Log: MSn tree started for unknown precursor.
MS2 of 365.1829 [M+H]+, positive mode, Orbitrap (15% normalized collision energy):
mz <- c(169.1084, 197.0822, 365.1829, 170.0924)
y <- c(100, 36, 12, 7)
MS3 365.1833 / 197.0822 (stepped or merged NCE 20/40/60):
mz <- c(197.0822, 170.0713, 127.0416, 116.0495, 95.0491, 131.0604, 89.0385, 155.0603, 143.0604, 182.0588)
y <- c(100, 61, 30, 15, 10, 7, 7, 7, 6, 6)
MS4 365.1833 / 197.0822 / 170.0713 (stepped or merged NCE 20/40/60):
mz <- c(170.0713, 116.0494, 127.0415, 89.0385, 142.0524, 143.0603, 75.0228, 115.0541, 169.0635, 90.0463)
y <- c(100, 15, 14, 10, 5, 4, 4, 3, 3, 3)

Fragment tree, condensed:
C18H21N8O+, minus C7H12N4O gives C11H9N4+, minus CHN gives C10H8N3+
What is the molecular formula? C18H20N8O. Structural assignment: Cc1c(C(=O)Nc2[nH]nc3c2c(-c2ccccc2)nn3C)nnn1C(C)C.
